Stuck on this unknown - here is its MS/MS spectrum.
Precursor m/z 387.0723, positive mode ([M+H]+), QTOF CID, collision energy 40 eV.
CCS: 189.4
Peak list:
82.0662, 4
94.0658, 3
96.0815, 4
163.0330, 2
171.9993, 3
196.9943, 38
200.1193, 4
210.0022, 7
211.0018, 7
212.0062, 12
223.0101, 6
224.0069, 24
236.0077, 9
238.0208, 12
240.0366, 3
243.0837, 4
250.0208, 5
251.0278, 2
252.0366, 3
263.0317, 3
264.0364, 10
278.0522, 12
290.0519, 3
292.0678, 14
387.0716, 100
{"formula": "C15H19ClN4O2S2", "groups": "aniline nitrogen, sulfonamide, piperidine, thiophene, aryl chloride", "name": "N-({1-[6-(5-chlorothiophen-2-yl)pyridazin-3-yl]piperidin-4-yl}methyl)methanesulfonamide", "smiles": "CS(=O)(=O)NCC1CCN(c2ccc(-c3ccc(Cl)s3)nn2)CC1"}
